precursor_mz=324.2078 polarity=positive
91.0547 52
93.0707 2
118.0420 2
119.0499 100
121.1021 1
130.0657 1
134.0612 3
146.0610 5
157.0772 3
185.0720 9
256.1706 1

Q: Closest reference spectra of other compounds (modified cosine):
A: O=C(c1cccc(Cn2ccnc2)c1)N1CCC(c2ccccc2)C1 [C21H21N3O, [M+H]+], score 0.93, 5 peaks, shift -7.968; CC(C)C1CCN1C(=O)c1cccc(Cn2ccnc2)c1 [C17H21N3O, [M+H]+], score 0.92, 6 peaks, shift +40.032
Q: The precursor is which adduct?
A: [M+H]+
Q: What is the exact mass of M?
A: 323.1998
Q: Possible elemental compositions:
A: C20H25N3O (+2.4 ppm), C10H26FN9S (-3.3 ppm), C15H31FNO3P (-6.3 ppm), C13H22FN9 (+7.1 ppm), C14H30ClN3O3 (+9.1 ppm); 16 CHNOPSFCl formulas within 10 ppm
Q: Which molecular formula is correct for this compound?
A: C20H25N3O
Q: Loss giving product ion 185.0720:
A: C9H17N
Q: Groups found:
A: amide, benzene ring, imidazole
Q: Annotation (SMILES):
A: n1ccn(Cc2cccc(C(=O)N3CC4(CCC4)C3C(C)C)c2)c1
Q: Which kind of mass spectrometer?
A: Bruker timsTOF Pro 2
Q: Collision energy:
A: 40 eV
Q: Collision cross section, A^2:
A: 192.9
